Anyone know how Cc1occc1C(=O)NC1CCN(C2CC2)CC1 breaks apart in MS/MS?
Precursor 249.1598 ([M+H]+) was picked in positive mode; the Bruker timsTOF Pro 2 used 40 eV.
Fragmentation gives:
strong (>30%): 109.0287 [C6H5O2+]
medium (5-30%): 96.0809 [C6H10N+] 124.1123 [C8H14N+]
weak (<5%): 70.0651 [C4H8N+] 82.0649 [C5H8N+] 84.0809 [C5H10N+] 122.0971 [C8H12N+]
